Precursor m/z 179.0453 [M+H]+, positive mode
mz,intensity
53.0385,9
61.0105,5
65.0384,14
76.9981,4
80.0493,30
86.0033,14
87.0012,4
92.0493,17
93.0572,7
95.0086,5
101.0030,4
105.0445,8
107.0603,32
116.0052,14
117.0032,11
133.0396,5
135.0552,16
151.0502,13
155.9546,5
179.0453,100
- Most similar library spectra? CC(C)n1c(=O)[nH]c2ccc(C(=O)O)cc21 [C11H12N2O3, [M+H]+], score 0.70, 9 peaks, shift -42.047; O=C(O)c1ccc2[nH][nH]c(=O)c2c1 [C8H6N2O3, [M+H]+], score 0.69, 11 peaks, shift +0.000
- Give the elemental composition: C8H6N2O3
- So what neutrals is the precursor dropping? CO (carbon monoxide) to 151.0502; CO2 (carbon dioxide) to 135.0552
- Predicted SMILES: [nH]1c(=O)[nH]c2cc(C(=O)O)ccc12
- Instrument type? Orbitrap ID-X, MSn scans merged into one pseudo-MS2
- Energy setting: merged NCE 20/40/45/60
